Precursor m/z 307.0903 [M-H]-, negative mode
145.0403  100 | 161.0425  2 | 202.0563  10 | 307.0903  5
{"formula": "C18H16N2OS", "fragments": "202.0563 C11H10N2S-", "smiles": "Cc1ccc(-c2csc(NC(=O)c3ccccc3)n2)c(C)c1", "name": "INH1", "instrument": "Orbitrap ID-X", "collision_energy": "45% (normalized)"}
